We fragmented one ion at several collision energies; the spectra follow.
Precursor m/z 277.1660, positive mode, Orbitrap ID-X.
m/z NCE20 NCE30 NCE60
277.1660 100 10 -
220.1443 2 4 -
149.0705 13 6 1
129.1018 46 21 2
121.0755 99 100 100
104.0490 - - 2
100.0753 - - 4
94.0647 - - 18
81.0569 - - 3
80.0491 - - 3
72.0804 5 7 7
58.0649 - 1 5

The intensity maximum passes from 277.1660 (C14H21N4O2+) at low energy to 121.0755 (C7H9N2+) at high energy.
- Precursor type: [M+H]+
- Annotated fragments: 149.0705 C8H9N2O+, 129.1018 C6H13N2O+, 121.0755 C7H9N2+, 94.0647 C6H8N+
- What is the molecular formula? C14H20N4O2
- What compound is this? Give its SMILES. CC1CN(C(=O)C2CCCc3[nH]ncc32)CC(=O)N1C
